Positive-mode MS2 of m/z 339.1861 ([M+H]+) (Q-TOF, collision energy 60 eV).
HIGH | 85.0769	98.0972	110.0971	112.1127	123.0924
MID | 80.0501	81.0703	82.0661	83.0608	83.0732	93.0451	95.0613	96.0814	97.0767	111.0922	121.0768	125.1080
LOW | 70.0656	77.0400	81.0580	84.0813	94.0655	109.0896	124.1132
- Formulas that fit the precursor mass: C13H27FN4O3S (+0.1 ppm), C16H26N4O2S (+3.5 ppm), C12H26N4O7 (-3.9 ppm); 33 CHNOPSFCl formulas within 10 ppm
- Suggest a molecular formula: C16H26N4O2S
- Annotate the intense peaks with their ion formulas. 123.0924 C7H11N2+, 112.1127 C7H14N+, 110.0971 C7H12N+, 98.0972 C6H12N+, 85.0769 C4H9N2+
- Canonical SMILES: Cn1nc2c(c1S(=O)(=O)N1CCN(C3CCCC3)CC1)CCC2
- Can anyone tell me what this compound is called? 1-cyclopentyl-4-({2-methyl-2H,4H,5H,6H-cyclopenta[c]pyrazol-3-yl}sulfonyl)piperazine
